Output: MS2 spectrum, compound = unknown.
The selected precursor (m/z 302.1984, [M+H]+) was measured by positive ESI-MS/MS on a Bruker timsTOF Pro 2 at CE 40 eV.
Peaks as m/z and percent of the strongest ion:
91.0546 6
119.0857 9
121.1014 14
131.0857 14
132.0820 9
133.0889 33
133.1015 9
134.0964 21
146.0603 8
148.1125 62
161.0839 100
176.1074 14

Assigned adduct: [M+H]+. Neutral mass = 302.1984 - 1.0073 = 301.1911 Da.
The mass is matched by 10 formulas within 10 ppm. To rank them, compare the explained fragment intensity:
C16H23N5O +2.9 ppm, 97%
C13H24FN5O2 -0.9 ppm, 88%
C14H28N3O2P -2.6 ppm, 85%
C13H27N5OS -8.3 ppm, 52%
Best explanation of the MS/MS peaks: C16H23N5O (+2.9 ppm, RDBE 8).
Here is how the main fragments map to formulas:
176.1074 C11H14NO+, loss of C5H10N4
148.1125 C10H14N+, loss of C6H10N4O
134.0964 C9H12N+, loss of C7H12N4O
133.0889 C9H11N+, loss of C7H13N4O
132.0820 C9H10N+, loss of C7H14N4O
121.1014 C9H13+, loss of C7H11N5O
119.0857 C9H11+, loss of C7H13N5O
Interpreted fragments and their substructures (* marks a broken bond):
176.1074 *CC(=O)Nc1c(C)cc(C)cc1C
134.0964 *Nc1c(C)cc(C)cc1C
133.0889 *Nc1c(C)cc(C)cc1C
132.0820 *Nc1c(C)cc(C)cc1C
What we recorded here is 2-(5-tert-butyl-1H-1,2,3,4-tetrazol-1-yl)-N-(2,4,6-trimethylphenyl)acetamide, with formula C16H23N5O and SMILES CC(C)(C)c1nnnn1CC(=O)Nc1c(C)cc(C)cc1C.
Exact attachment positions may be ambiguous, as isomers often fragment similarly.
